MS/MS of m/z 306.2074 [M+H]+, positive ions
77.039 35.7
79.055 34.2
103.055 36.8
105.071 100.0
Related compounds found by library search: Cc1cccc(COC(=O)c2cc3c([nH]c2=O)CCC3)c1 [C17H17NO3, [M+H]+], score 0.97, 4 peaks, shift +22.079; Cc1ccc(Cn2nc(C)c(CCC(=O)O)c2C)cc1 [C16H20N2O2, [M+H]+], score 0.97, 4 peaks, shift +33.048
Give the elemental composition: C18H27NO3
Precursor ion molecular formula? C18H28NO3+
Determine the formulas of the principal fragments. 105.071 C8H9+; 103.055 C8H7+; 77.039 C6H5+
Predicted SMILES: COCc1cccc(CN2CCOCC2C2CCCC2O)c1
MS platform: Bruker timsTOF Pro 2
Collision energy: 60 eV
